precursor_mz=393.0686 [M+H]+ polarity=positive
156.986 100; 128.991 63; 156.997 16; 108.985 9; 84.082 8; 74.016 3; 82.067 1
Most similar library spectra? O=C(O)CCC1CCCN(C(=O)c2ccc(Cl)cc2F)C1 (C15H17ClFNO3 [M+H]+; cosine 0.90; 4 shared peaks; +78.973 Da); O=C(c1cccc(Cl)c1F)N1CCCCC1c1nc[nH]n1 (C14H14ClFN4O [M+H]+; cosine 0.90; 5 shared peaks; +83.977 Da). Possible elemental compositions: C15H18ClFN2O5S (+1.1 ppm), C14H21ClF3O3PS (+6.0 ppm), C9H16ClF3N8S2 (+8.5 ppm), C16H9ClN10O (-9.2 ppm); 221 CHNOPSFCl formulas within 10 ppm. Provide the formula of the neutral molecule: C15H18ClFN2O5S. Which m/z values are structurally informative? 84.082 = tetrahydropyridinium (piperidine type). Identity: 2-[1-(2-chloro-4-fluorophenyl)-N-(1-methanesulfonylpiperidin-4-yl)formamido]acetic acid. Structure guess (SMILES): c1(F)ccc(C(=O)N(CC(=O)O)C2CCN(S(C)(=O)=O)CC2)c(Cl)c1. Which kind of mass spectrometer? Bruker timsTOF Pro 2. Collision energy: 60 eV. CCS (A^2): 181.1.
